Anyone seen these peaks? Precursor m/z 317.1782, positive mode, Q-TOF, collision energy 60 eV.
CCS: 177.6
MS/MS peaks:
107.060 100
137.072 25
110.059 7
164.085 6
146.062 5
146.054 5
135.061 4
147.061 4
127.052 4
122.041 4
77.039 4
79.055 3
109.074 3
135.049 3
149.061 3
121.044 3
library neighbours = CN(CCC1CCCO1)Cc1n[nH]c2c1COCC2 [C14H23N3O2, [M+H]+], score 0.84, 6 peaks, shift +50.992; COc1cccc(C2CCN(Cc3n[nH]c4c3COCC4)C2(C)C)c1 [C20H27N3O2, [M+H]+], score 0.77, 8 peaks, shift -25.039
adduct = [M+H]+
candidate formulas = C14H22F2N4O2 (-0.5 ppm), C19H25ClN2 (+0.9 ppm), C17H21FN4O (+3.1 ppm); 24 CHNOPSFCl formulas within 10 ppm
formula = C17H21FN4O
precursor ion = C17H22FN4O+
smiles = NC1CN(Cc2n[nH]c3c2COCC3)CC1c1cccc(F)c1
name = rac-(3R,4S)-4-(3-fluorophenyl)-1-({1H,4H,6H,7H-pyrano[4,3-c]pyrazol-3-yl}methyl)pyrrolidin-3-amine
